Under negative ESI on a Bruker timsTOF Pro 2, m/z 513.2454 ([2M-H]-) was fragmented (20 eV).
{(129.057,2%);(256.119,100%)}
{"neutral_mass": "257.1263", "formula": "C12H19NO5", "smiles": "CCOC1CC1C(=O)N1CCOC(CC(=O)O)C1"}
